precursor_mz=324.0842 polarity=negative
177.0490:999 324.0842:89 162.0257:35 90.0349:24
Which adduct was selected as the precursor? [M-H]-. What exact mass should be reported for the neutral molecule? 325.0919. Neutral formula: C14H19N3O2S2. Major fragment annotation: 177.0490 C9H9N2S-; 162.0257 C8H6N2S-. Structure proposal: Cc1nn(CCNS(=O)(=O)C2CC2)c(C)c1-c1cccs1. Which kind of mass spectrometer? Orbitrap ID-X, MSn scans merged into one pseudo-MS2. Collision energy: merged NCE 20/30/40/60.
